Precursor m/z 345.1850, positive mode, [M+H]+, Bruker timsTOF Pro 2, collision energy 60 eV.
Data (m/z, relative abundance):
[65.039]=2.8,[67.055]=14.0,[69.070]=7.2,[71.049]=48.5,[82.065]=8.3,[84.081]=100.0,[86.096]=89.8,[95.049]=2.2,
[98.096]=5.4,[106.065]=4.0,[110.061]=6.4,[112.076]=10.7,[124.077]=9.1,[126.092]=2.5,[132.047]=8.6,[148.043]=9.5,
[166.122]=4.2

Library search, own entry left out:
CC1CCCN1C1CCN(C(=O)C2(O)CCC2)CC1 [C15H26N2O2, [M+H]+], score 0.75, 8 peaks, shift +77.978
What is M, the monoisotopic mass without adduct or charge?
344.1770
Which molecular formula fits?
C16H28N2O4S
Annotate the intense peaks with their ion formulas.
112.076 C6H10NO+; 86.096 C5H12N+; 84.081 C5H10N+; 71.049 C4H7O+; 67.055 C5H7+
SMILES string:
O=C(CC1CCCO1)N1CCC(S(=O)(=O)N2CCCCC2)CC1
